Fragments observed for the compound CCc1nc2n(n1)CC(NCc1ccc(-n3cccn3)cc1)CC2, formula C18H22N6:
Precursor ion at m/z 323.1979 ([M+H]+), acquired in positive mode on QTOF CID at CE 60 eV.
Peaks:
strong (>30%): 157.077 [C10H9N2+] 130.066 [C9H8N+] 128.062 [C10H8+] 103.055 [C8H7+]
medium (5-30%): 127.055 [C10H7+] 90.047 [C7H6+] 77.039 [C6H5+] 89.039 [C7H5+]
Collision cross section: 170.0
